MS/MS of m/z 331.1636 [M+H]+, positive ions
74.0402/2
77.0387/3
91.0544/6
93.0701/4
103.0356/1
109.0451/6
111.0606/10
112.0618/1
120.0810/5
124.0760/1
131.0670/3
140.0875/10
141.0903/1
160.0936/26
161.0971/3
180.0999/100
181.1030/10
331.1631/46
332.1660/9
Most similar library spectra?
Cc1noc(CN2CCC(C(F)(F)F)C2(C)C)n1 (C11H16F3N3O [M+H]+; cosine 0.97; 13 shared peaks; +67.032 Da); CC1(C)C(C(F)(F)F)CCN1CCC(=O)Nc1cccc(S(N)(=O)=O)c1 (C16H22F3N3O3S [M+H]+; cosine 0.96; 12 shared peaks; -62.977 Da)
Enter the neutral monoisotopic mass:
330.1555
State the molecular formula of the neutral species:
C16H21F3N2O2
Annotate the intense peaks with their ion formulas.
180.0999 C8H13F3N+, 160.0936 C8H12F2N+, 140.0875 C8H11FN+, 111.0606 C7H8F+, 91.0544 C7H7+
Annotated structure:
COc1cccc(NC(=O)CN2CCC(C(F)(F)F)C2(C)C)c1
MS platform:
Bruker timsTOF Pro 2
Collision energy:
stepped 20/40/60 eV
CCS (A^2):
173.9
